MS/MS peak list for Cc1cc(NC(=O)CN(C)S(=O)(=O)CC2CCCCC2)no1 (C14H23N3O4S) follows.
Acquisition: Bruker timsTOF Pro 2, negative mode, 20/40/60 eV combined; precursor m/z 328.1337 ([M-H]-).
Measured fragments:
m/z 63.962(3) O2S-; 97.041(27) C4H5N2O-; 112.052(17); 153.054(5); 161.064(10) C7H13O2S-; 168.078(100) C7H10N3O2-; 230.086(5) C10H16NO3S-; 328.134(15) C14H22N3O4S-
CCS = 177.1
